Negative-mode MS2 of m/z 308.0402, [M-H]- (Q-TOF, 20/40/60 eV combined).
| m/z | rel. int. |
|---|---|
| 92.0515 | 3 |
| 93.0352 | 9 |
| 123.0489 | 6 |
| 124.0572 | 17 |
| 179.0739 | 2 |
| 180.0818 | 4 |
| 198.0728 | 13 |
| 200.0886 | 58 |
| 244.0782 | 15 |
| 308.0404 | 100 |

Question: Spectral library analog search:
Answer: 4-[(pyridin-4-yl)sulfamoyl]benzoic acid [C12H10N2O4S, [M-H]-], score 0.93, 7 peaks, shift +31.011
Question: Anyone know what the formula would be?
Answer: C14H12FNO4S
Question: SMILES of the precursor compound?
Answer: Cc1ccc(NS(=O)(=O)c2ccc(C(=O)O)cc2)cc1F
